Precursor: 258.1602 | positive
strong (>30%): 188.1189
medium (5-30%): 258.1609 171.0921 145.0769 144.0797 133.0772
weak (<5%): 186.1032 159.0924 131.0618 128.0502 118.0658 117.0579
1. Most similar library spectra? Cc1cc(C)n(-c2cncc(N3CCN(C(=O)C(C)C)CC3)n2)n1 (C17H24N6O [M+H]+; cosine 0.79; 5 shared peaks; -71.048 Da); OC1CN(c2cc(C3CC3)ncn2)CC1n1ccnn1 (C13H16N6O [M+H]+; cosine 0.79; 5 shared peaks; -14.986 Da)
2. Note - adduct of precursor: [M+H]+
3. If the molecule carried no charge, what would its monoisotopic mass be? 257.1528
4. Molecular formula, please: C15H19N3O
5. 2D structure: CC(C)C(=O)N1CCN(c2ccccc2C#N)CC1
6. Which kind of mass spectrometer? Bruker timsTOF Pro 2
7. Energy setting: stepped 20/40/60 eV
8. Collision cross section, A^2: 159.8
